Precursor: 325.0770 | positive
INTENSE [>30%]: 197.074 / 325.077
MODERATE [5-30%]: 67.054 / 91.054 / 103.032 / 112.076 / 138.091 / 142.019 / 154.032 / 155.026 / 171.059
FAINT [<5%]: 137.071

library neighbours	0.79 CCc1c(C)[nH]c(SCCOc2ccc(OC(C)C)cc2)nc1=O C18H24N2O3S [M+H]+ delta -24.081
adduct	[M+H]+
neutral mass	324.0699
formula	C15H17ClN2O2S
fragments	197.074 C9H13N2OS+, 171.059 C7H11N2OS+, 142.019 C5H6N2OS+, 91.054 C7H7+, 67.054 C5H7+
smiles	CCCc1cc(=O)nc(SCCOc2ccc(Cl)cc2)[nH]1
instrument	Orbitrap ID-X
collision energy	merged NCE 20/30/60
